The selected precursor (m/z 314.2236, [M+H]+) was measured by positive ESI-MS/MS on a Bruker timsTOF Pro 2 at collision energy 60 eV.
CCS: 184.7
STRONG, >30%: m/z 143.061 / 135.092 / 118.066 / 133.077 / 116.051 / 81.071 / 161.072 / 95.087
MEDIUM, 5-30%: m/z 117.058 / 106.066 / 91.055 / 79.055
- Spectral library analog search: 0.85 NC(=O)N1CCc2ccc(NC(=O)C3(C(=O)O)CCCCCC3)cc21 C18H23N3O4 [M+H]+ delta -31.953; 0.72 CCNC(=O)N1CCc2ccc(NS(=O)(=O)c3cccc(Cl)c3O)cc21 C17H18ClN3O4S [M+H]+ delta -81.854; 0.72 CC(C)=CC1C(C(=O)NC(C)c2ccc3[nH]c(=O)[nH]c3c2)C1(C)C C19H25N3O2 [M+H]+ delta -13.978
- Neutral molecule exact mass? 313.2154
- Candidate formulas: C16H28FN3O2 (-0.7 ppm), C11H29ClFN7 (+2.0 ppm), C19H27N3O (+2.9 ppm), C12H24FN9 (+7.8 ppm), C16H31N3OS (-7.9 ppm); 11 CHNOPSFCl formulas within 10 ppm
- Composition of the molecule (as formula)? C19H27N3O
- Fragment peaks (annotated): 143.061 C9H7N2+; 135.092 C8H11N2+; 118.066 C8H8N+
- Substructure-indicative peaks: 91.055 = benzyl/tropylium
- Give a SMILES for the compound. NC(=O)N1CCc2ccc(NC3CCC4(CCCC4)CC3)cc21
